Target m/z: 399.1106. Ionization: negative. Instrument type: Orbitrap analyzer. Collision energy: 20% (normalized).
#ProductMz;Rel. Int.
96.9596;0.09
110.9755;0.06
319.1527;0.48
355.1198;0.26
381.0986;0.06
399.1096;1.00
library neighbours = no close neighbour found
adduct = [M-H]-
formula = C18H24O8S
neutral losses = H2O (water) to 381.0986; CO2 (carbon dioxide) to 355.1198; O3S (sulfur trioxide) to 319.1527
class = Organic acids and derivatives / Organic sulfuric acids and derivatives
smiles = CC1CCCC(O)CCCC=Cc2cc(OS(=O)(=O)O)cc(O)c2C(=O)O1
